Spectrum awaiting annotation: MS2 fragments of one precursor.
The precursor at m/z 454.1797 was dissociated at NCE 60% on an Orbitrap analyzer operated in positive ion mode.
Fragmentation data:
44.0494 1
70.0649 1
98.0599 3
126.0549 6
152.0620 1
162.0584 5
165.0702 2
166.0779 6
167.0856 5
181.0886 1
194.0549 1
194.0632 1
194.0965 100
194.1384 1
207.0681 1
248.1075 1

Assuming [M+H]+, subtracting the adduct gives 454.1797 - 1.0073 = 453.1724 Da for the neutral.
Accurate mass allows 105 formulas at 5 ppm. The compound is C24H27N3O4S (+0.4 ppm, 13 rings plus double bonds).
How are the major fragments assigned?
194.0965 C14H12N+, loss of C10H16N2O4S
167.0856 C13H11+, loss of C11H17N3O4S
166.0779 C13H10+, loss of C11H18N3O4S
162.0584 C6H12NO2S+, loss of C18H16N2O2
126.0549 C6H8NO2+, loss of C18H20N2O2S
Substructure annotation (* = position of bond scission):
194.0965 *CN(*)c1ccc2c(c1)Cc1ccccc1-2
167.0856 *c1ccc2c(c1)Cc1ccccc1-2
166.0779 *c1ccc2c(c1)Cc1ccccc1-2
162.0584 *CCN1CCS(=O)(=O)CC1
Match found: C24H27N3O4S / c12ccccc1Cc1cc(N3CC(C(=O)NCCN4CCS(=O)(=O)CC4)CC3=O)ccc1-2
